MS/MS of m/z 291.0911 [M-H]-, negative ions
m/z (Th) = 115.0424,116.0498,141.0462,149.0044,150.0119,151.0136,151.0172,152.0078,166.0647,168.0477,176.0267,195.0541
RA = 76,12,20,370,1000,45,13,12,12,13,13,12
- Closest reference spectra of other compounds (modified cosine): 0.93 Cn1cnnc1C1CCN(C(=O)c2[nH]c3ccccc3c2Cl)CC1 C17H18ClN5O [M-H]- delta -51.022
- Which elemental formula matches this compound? C15H17ClN2O2
- Precursor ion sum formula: C15H16ClN2O2-
- Formula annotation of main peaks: 150.0119 C8H5ClN-, 149.0044 C8H4ClN-, 115.0424 C8H5N-
- Putative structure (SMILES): CC1CCC(O)CN1C(=O)c1[nH]c2ccccc2c1Cl
- Which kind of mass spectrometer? Bruker timsTOF Pro 2
- Which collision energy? 60 eV
- CCS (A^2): 166.4
